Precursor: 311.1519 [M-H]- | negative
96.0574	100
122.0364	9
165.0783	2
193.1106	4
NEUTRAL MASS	312.1586
FORMULA	C17H20N4O2
FRAGMENTS	193.1106 C9H13N4O-; 122.0364 C5H4N3O-; 96.0574 C4H6N3-
RDBE	10
SMILES	Cc1cc(NC(=O)C2CCCN2C(=O)Cc2ccccc2)[nH]n1
INSTRUMENT	Bruker timsTOF Pro 2
COLLISION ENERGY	60 eV
CCS	179.2
